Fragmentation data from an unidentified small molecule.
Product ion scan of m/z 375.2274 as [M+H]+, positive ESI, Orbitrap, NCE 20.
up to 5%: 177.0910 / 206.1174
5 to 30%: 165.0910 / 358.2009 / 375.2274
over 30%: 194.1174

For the [M+H]+ case the neutral comes to 375.2274 - 1.0073 = 374.2201 Da.
22 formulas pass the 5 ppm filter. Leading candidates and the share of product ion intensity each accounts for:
C16H31ClN6O2 +1.1 ppm, 98%
C21H30N2O4 -1.2 ppm, 100%
C14H30N8O2S -3.0 ppm, 100%
Parsimony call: C21H30N2O4 (-1.2 ppm, RDBE 8) beats C14H30N8O2S, which covers the fragments equally but needs more heteroatom kinds.
Fragment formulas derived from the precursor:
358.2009 C21H28NO4+, loss of ammonia (H3N)
194.1174 C11H16NO2+, loss of C10H15NO2
165.0910 C10H13O2+, loss of C11H18N2O2
Solution: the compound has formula C21H30N2O4 and SMILES c1c(Cc2cc(OC)c(OC)cc2CCN)c(CCN)cc(OC)c1OC.
Be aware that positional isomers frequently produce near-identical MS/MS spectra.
